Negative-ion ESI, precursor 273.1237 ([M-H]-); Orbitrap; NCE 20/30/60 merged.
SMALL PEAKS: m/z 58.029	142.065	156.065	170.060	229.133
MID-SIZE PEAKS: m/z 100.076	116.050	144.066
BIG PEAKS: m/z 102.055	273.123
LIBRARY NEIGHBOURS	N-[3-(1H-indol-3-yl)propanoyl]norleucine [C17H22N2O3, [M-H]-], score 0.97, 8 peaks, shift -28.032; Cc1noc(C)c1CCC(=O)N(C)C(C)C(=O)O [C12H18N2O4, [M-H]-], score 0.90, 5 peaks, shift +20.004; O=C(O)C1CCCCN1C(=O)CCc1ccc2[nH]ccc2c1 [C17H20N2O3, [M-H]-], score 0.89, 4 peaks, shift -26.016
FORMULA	C15H18N2O3
SMILES	CCC(NC(=O)CCc1c[nH]c2ccccc12)C(=O)O
